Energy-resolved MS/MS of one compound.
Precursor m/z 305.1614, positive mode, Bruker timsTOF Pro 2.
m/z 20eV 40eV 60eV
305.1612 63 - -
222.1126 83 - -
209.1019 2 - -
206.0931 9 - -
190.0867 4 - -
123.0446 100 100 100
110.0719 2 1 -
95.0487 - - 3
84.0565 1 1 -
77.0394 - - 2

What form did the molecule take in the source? [M+H]+. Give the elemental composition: C15H20N4O3. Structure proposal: O(C)C1CC(c2nncn2C)N(C(=O)c2oc(C)cc2C)C1.
